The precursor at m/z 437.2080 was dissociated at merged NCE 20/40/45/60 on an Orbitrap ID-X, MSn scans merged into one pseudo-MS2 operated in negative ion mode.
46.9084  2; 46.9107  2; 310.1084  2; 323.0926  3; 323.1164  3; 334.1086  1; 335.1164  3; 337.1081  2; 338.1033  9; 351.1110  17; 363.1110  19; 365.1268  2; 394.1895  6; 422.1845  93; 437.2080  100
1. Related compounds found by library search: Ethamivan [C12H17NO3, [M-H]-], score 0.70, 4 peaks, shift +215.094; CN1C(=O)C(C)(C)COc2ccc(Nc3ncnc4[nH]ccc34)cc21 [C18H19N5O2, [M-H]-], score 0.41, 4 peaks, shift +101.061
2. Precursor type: [M-H]-
3. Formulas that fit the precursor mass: C25H30N2O5 (-0.4 ppm), C28H35ClS (+1.1 ppm), C17H32ClFN6O4 (-1.1 ppm), C13H33F2N6O6P (-3.3 ppm), C26H26N6O (-3.5 ppm); 66 CHNOPSFCl formulas within 5 ppm
4. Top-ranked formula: C26H26N6O
5. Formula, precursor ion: C26H25N6O-
6. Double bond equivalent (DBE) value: 17
7. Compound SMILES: COc1ccc(-c2nc3ccc(-c4nc5ccc(N6CCN(C)CC6)cc5[nH]4)cc3[nH]2)cc1
